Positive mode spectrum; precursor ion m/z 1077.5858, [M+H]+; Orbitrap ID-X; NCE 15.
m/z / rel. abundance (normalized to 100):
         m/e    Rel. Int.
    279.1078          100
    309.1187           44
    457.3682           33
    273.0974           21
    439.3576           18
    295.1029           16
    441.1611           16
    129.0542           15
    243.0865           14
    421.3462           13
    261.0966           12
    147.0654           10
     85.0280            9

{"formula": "C53H88O22", "class": "Triterpenoids", "smiles": "CC1OC(OC2C(OC3COC(OC4CCC5(C)C(CCC6(C)C5CCC57OCC8(CCC(C)(CO)CC85)C(O)CC67C)C4(C)C)C(OC4OC(CO)C(O)C(O)C4O)C3O)OC(CO)C(O)C2O)C(O)C(O)C1O", "name": "ardisicrenoside A"}
